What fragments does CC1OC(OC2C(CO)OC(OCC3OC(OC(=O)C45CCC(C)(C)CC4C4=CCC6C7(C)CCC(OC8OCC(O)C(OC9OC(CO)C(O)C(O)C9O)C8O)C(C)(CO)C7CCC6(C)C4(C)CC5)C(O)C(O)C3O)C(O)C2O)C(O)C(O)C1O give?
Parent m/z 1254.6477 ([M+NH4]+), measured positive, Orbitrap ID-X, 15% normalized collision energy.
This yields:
279.1087 <68> (C11H19O8+)
295.1040 <51>
309.1186 <74> (C12H21O9+)
437.3427 <58>
455.3529 <100>
